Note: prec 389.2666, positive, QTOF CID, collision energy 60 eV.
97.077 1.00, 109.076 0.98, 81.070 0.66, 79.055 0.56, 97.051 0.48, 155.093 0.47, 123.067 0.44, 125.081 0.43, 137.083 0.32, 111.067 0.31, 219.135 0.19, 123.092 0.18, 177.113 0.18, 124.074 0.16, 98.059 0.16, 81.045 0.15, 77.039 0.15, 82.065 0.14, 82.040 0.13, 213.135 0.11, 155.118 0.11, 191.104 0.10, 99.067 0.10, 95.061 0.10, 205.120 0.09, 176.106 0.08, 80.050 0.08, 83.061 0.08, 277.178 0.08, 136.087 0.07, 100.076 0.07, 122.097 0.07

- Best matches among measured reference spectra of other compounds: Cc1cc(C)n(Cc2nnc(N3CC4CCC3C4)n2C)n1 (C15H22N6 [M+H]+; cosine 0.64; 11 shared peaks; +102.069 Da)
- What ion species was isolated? [M+H]+
- Formula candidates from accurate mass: C20H32N6O2 (+1.7 ppm), C25H34F2O (+4.0 ppm), C14H34F2N6O4 (-4.2 ppm), C25H32N4 (-8.7 ppm); 31 CHNOPSFCl formulas within 10 ppm
- Identify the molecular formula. C20H32N6O2
- Peak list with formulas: 155.093 C6H11N4O+, 109.076 C6H9N2+, 97.077 C5H9N2+, 81.070 C6H9+, 79.055 C6H7+
- The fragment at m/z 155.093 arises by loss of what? C14H22N2O
- Candidate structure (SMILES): COCCn1c(Cn2nc(C)cc2C)nnc1N1CC2(CCCC2)OCC1C
